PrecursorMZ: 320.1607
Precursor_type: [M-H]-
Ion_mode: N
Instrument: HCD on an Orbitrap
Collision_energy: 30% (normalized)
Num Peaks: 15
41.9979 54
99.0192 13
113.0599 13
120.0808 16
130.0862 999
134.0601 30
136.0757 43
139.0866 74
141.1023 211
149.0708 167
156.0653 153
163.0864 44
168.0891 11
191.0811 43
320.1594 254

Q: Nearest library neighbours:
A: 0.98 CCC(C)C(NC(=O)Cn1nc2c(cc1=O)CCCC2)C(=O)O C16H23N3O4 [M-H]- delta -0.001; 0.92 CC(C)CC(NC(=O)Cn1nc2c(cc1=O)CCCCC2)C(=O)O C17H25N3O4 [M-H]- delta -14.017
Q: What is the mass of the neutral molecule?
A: 321.1689
Q: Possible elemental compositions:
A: C10H24N7O3P (+0.5 ppm), C14H25F2N3OS (-2.1 ppm), C16H23N3O4 (-2.7 ppm), C14H22F3N3O2 (+4.9 ppm); 13 CHNOPSFCl formulas within 5 ppm
Q: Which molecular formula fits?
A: C16H23N3O4
Q: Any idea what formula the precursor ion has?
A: C16H22N3O4-
Q: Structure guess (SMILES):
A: c12cc(=O)n(CC(=O)NC(CC(C)C)C(=O)O)nc1CCCC2
